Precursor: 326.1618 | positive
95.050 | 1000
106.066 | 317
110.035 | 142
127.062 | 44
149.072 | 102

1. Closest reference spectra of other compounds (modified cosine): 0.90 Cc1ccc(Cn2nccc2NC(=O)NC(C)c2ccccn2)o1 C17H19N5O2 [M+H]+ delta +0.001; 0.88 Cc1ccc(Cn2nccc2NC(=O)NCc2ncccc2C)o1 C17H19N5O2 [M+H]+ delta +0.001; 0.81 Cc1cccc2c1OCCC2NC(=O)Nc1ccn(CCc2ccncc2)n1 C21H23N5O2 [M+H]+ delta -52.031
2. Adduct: [M+H]+
3. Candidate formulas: C14H28FNO2S2 (-0.1 ppm), C17H19N5O2 (+2.0 ppm), C14H23N5O2S (-8.4 ppm), C12H17F2N9 (-9.1 ppm), C14H20F5N3 (-9.9 ppm); 31 CHNOPSFCl formulas within 10 ppm
4. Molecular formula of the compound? C17H19N5O2
5. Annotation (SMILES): Cc1ccc(Cn2nccc2NC(=O)NC(C)c2cccnc2)o1
6. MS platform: Bruker timsTOF Pro 2
7. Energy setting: 40 eV
8. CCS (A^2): 181.2
